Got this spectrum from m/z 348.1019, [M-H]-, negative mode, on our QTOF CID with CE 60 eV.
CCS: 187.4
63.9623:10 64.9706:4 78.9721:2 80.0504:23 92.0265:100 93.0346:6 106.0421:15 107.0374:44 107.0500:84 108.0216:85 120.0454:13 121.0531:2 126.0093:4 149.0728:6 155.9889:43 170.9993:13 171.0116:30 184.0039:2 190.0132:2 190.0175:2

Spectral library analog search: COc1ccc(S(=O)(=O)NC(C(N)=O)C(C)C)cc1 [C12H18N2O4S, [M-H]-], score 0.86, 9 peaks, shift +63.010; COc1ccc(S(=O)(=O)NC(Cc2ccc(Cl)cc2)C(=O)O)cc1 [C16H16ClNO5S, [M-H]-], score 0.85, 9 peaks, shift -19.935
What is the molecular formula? C16H19N3O4S
Key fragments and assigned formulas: 171.0116 C7H7O3S-, 170.9993 C6H5NO3S-, 120.0454 C7H6NO-, 107.0500 C7H7O-, 107.0374 C6H5NO-, 93.0346 C6H5O-, 80.0504 C5H6N-, 63.9623 O2S-
Which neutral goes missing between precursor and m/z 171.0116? C9H11N3O
Q: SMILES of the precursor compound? COc1ccc(S(=O)(=O)N2CC(NC(=O)c3cccn3C)C2)cc1
